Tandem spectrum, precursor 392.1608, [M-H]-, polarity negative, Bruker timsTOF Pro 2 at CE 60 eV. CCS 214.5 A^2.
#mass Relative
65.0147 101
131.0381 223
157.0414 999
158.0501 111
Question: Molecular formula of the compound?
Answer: C22H23N3O4
Question: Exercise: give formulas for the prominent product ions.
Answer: 158.0501 C9H6N2O-; 157.0414 C9H5N2O-; 65.0147 C3HN2-
Question: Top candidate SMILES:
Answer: COC(=O)C(C)(C)c1ccc(NC(=O)c2ccn(-c3cccc(OC)c3)n2)cc1
Question: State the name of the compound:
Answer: methyl 2-{4-[1-(3-methoxyphenyl)-1H-pyrazole-3-amido]phenyl}-2-methylpropanoate
